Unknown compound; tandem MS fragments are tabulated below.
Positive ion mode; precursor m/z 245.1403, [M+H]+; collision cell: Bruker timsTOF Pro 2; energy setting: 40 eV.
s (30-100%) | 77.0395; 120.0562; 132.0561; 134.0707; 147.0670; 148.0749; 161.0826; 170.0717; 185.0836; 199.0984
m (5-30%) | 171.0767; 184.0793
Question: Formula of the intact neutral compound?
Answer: C13H16N4O
Question: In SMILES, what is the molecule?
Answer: Cc1cc2c(N3CC(O)C4(CC4)C3)nccn2n1
